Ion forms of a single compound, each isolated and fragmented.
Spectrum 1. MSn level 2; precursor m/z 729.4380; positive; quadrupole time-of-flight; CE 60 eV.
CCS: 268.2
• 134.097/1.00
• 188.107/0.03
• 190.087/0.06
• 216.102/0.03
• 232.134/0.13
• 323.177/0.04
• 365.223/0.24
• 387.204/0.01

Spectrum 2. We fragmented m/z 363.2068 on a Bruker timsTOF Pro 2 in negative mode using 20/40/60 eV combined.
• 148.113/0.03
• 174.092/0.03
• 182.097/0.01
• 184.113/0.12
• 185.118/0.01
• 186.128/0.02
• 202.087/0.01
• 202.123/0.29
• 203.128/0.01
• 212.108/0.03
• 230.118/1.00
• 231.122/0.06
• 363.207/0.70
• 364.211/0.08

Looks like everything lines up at 364.2154 from 729.4380 as [2M+H]+; 364.2141 from 363.2068 as [M-H]- neutral.
Predicted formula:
C23H28N2O2
What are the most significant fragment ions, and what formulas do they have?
from the [M-H]- precursor, 230.118 C14H16NO2-, 212.108 C14H14NO-, 202.123 C13H16NO-, 184.113 C13H14N-, 148.113 C10H14N-
Proposed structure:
Cc1cccc(N2CC(C(=O)Nc3c(C)cccc3C(C)C)CC2=O)c1C
